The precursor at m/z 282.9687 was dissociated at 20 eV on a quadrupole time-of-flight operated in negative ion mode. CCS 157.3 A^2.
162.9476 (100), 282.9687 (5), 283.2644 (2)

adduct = [M-H]-
candidate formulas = C11H6Cl2N2O3 (+1.5 ppm), C7H6F2N2O4S2 (+8.0 ppm), C6H12Cl2F2N2S2 (-9.6 ppm); 49 CHNOPSFCl formulas within 10 ppm
formula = C11H6Cl2N2O3
smiles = O=C(O)c1ccccc1-n1ncc(Cl)c(Cl)c1=O
